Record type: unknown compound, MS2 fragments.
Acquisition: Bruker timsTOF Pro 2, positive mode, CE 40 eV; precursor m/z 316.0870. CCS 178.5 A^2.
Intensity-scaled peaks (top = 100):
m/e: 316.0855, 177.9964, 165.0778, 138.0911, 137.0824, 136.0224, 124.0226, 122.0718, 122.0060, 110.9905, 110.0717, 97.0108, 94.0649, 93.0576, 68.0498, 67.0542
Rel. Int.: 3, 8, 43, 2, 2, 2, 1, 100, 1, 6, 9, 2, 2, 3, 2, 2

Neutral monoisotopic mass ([M+H]+): 316.0870 - 1.0073 = 315.0797 Da
Accurate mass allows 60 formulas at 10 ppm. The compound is C14H13N5O2S (+2.3 ppm, 11 rings plus double bonds).
Identify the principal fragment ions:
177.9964 C8H4NO2S+, loss of C6H10N4
165.0778 C7H9N4O+, loss of C7H5NOS
122.0718 C6H8N3+, loss of C8H6N2O2S
110.0717 C5H8N3+, loss of C9H6N2O2S
Here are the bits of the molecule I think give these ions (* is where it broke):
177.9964 *C(=O)c1cc(-c2cccs2)on1
165.0778 *C(=O)NCc1nnc2n1CCC2
122.0718 *Cc1nnc2n1CCC2
110.0717 *c1nnc2n1CCC2
Note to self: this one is O=C(NCc1nnc2n1CCC2)c1cc(-c2cccs2)on1, C14H13N5O2S.
